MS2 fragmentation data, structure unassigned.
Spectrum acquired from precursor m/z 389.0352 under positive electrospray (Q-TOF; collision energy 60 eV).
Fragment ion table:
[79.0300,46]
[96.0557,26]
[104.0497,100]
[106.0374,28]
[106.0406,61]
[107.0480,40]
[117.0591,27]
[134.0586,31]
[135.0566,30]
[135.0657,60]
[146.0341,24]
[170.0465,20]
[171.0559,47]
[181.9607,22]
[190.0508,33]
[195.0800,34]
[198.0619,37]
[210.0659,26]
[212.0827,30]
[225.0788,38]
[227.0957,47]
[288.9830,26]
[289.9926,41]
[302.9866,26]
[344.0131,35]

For [M+H]+ the neutral molecule weighs 389.0352 - 1.0073 = 388.0279.
Allowing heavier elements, C15H13BrN6O2 fits at -1.1 ppm (RDBE 12).
Subformula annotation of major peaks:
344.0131 C14H11BrN5O+, loss of formamide (or NH3 + CO) (CH3NO)
171.0559 C10H7N2O+, loss of C5H7BrN4O
170.0465 C8H4N5+, loss of C7H10BrNO2
106.0406 C5H4N3+, loss of C10H10BrN3O2
96.0557 C4H6N3+, loss of C11H8BrN3O2
79.0300 C4H3N2+, loss of C11H11BrN4O2
The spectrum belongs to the C15H13BrN6O2 compound NC(=O)Cn1cc(Nc2cc(Oc3ccccc3Br)ncn2)cn1.
